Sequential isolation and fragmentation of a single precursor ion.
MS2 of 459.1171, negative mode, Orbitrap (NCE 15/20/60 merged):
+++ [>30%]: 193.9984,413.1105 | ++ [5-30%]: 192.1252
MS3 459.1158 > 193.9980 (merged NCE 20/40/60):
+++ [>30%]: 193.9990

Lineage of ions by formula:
C18H19ClF3N6O3- -(C11H15N5O3)-> C7H4ClF3N-
Q: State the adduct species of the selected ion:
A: [M+HCOO]-
Q: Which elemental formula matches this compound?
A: C17H18ClF3N6O
Q: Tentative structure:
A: CN1CCN(c2ncc(NC(=O)Nc3ccc(Cl)c(C(F)(F)F)c3)cn2)CC1
